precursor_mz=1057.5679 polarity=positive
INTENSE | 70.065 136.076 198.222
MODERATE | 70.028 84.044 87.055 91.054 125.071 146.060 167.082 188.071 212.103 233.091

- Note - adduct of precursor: [M+H]+
- Give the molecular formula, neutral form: C49H76N12O14
- Annotated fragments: 136.076 C8H10NO+; 91.054 C7H7+; 70.065 C4H8N+; 70.028 C3H4NO+
- Double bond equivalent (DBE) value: 18
- Inferred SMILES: O=C1NC(CCCCCCCCCC(C)C)CC(=O)NC(CC(N)=O)C(=O)NC(Cc2ccc(O)cc2)C(=O)NC(CC(N)=O)C(=O)NC(CCC(N)=O)C(=O)N2CCCC2C(=O)NC(CC(N)=O)C(=O)NC1CO
- What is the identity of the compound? Iturin A4
- Top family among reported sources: Bacillaceae
- Instrument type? Orbitrap ID-X
- Collision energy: NCE 60%
